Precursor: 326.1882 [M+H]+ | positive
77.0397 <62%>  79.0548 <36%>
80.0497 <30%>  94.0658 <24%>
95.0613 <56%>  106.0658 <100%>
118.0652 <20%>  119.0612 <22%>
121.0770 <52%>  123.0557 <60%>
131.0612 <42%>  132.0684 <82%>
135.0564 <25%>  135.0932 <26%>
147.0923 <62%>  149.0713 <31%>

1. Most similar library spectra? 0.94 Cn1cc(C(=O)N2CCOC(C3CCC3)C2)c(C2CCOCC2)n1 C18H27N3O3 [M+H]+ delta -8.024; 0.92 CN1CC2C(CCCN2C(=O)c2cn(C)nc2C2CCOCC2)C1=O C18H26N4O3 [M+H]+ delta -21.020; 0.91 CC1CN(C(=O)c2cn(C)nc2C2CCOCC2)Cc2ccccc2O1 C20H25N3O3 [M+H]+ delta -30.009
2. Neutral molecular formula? C16H24FN3O3
3. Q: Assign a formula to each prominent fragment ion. 132.0684 C8H8N2+, 106.0658 C4H9FNO+, 77.0397 C3H6FO+
4. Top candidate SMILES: Cn1cc(C(=O)N2CCCC(F)(CO)C2)c(C2CCOCC2)n1
5. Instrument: Bruker timsTOF Pro 2
6. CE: 60 eV
7. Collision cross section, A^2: 172.8
